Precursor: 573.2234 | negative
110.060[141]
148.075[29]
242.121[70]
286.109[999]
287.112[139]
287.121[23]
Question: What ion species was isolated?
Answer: [2M-H]-
Question: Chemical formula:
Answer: C16H17NO4
Question: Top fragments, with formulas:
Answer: 286.109 C16H16NO4-; 242.121 C15H16NO2-; 110.060 C6H8NO-
Question: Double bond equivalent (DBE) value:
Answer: 9
Question: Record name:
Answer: 4-(2-{[1-(furan-2-yl)ethyl]carbamoyl}ethyl)benzoic acid
Question: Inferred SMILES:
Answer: CC(NC(=O)CCc1ccc(C(=O)O)cc1)c1ccco1
Question: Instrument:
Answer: Bruker timsTOF Pro 2
Question: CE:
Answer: 40 eV
Question: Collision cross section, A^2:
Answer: 233.8
